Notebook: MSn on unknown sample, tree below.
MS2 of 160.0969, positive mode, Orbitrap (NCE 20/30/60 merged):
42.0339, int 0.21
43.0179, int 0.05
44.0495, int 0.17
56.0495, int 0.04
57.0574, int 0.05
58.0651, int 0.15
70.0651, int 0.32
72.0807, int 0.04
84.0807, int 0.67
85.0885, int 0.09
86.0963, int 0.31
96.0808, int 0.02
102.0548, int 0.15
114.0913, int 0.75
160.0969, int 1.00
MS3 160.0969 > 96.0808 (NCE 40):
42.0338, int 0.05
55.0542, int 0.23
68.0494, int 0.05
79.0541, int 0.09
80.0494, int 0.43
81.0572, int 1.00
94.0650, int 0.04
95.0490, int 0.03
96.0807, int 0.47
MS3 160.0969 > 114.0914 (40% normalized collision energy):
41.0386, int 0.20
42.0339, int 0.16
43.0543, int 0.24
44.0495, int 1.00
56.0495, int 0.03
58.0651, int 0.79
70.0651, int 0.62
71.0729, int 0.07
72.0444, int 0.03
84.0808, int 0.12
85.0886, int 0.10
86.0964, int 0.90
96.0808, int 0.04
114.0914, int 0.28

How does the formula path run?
C7H14NO3+ -(CH4O3)-> C6H10N+
C7H14NO3+ -(CH2O2)-> C6H12NO+
Q: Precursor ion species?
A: [M+H]+
Q: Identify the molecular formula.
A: C7H13NO3
Q: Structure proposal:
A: N1(C)CC(C)OC(C(=O)O)C1
